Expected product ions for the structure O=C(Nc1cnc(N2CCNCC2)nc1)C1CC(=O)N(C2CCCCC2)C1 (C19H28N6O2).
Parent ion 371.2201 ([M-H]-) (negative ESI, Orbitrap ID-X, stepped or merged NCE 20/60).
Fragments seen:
strong (>30%): 371.2198 [C19H27N6O2-]
medium (5-30%): 108.0436 [C4H4N4-] 134.0592 [C6H6N4-] 152.1074 [C9H14NO-] 178.1091 [C8H12N5-] 180.1024 [C10H14NO2-] 232.1197 [C11H14N5O-] 260.1145 [C12H14N5O2-] 267.0882 [C14H11N4O2-]
weak (<5%): 41.9981 [CNO-]
